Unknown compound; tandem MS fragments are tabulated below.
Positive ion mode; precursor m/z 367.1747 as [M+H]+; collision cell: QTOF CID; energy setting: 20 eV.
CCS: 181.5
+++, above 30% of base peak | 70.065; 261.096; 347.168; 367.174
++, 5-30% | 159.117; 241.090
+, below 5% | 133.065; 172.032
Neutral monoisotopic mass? 366.1667. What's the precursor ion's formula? C18H22F3N4O+. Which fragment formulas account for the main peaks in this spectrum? 347.168 C18H21F2N4O+; 261.096 C10H12F3N4O+; 241.090 C10H11F2N4O+; 159.117 C12H15+; 70.065 C4H8N+. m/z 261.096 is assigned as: C10H12F3N4O+. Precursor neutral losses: FH (hydrogen fluoride) to 347.168. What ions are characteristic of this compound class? 70.065 = pyrrolinium (proline/pyrrolidine immonium). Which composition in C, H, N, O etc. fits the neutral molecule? C18H21F3N4O. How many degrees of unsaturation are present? 9. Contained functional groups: urea, benzene ring, pyrrolidine, pyrazole, trifluoromethyl. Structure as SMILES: Cc1cccc(C2CCCN2C(=O)Nc2cn(C)nc2C(F)(F)F)c1C. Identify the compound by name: 2-(2,3-dimethylphenyl)-N-[1-methyl-3-(trifluoromethyl)-1H-pyrazol-4-yl]pyrrolidine-1-carboxamide.
